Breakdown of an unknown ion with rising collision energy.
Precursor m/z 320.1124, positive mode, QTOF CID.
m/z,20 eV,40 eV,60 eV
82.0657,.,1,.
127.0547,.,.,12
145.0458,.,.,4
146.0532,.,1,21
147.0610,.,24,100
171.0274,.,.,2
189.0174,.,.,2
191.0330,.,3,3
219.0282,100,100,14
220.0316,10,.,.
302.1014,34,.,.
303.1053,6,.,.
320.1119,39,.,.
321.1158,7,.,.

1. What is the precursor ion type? [M+H]+
2. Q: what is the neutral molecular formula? C17H18FNO2S
3. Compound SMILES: Cc1cc(C(=O)N2CCC(C)(O)C2)sc1-c1ccc(F)cc1
